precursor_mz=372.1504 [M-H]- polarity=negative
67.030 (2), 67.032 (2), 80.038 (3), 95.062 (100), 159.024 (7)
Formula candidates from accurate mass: C18H29ClNO3P (+0.9 ppm), C18H23N5O2S (+1.2 ppm), C14H25F2NO8 (+7.6 ppm), C12H28N3O8P (-10.0 ppm); 76 CHNOPSFCl formulas within 10 ppm. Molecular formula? C18H23N5O2S. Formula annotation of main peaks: 95.062 C5H7N2-. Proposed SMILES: CCn1cc(S(=O)(=O)Nc2ccc3[nH]c(C4CCCCC4)nc3c2)cn1. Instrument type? Bruker timsTOF Pro 2. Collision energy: 60 eV. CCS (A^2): 186.3.
